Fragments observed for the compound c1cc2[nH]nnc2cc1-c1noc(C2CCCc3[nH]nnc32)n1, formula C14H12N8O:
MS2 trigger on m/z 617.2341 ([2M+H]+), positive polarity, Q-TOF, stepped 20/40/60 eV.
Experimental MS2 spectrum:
94.065 : 0.32; 160.060 : 0.08; 160.066 : 0.11; 186.038 : 0.05; 281.115 : 0.06; 309.121 : 1.00
